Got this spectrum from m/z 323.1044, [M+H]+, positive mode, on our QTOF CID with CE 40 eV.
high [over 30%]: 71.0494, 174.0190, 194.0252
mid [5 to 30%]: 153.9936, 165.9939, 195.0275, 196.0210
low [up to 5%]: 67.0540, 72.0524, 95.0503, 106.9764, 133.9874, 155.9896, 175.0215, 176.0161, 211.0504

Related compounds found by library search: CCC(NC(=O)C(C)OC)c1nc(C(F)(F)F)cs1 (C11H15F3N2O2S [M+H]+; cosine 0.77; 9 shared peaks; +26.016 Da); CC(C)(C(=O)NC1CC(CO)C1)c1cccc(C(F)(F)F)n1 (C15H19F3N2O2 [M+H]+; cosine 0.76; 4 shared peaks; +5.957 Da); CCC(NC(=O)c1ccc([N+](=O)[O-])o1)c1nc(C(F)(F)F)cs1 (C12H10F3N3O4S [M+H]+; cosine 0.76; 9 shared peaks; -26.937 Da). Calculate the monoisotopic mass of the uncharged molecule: 322.0963. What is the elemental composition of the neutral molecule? C13H17F3N2O2S. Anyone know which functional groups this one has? amide; thiazole; trifluoromethyl. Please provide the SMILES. CCC(NC(=O)CC1CCCO1)c1nc(C(F)(F)F)cs1.
